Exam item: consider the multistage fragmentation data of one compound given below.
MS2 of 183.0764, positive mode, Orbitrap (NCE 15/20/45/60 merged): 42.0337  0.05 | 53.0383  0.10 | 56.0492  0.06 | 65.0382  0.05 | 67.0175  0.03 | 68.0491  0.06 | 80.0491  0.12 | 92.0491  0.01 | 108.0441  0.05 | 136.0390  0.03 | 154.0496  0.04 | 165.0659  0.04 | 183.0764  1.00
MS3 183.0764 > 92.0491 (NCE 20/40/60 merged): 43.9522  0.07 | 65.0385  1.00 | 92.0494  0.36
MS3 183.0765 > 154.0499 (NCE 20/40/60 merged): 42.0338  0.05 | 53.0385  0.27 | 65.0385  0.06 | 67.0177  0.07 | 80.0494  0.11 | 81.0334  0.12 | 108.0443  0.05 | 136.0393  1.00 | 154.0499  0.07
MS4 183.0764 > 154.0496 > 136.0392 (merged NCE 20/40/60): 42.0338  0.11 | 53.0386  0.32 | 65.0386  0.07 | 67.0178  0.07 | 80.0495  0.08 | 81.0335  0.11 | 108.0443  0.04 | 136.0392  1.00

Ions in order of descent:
C8H11N2O3+ -(CH3N)-> C7H8NO3+ -(H2O)-> C7H6NO2+
Q: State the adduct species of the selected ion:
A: [M+H]+
Q: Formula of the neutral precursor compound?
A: C8H10N2O3
Q: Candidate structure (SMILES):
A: c1(C(=O)O)c(C)c(C)nn(C)c1=O
